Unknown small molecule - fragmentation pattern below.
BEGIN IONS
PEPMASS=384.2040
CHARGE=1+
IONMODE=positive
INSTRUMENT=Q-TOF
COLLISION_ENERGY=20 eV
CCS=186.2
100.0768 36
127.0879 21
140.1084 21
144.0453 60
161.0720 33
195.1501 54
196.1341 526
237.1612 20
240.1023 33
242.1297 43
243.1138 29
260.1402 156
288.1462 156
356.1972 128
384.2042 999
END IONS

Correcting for [M+H]+, the parent compound comes out at 384.2040 - 1.0073 = 383.1967 Da.
Note: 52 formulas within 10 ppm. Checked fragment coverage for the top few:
C13H31ClN7O2P +0.5 ppm, 100%
C11H27FN9O3P +2.3 ppm, 100%
C20H25N5O3 +2.6 ppm, 100%
C14H26N9O2P +5.3 ppm, 100%
C15H23F2N9O -6.9 ppm, 100%
Candidate C20H25N5O3 preferred (+2.6 ppm, RDBE 11); candidates such as C14H26N9O2P achieve the same coverage only with more heteroatom kinds.
So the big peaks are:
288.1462 C14H18N5O2+, loss of C6H8O
240.1023 C15H14NO2+, loss of C5H12N4O
196.1341 C11H18NO2+, loss of C9H8N4O
195.1501 C11H19N2O+, loss of C9H7N3O2
161.0720 C9H9N2O+, loss of C11H17N3O2
144.0453 C9H6NO+, loss of C11H20N4O2
100.0768 C5H10NO+, loss of C15H16N4O2; methylene-morpholinium
Identified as C=C(C)CCC(=O)N1CCOCC1CNC(=O)c1ccccc1-n1ccnn1 (molecular formula C20H25N5O3).
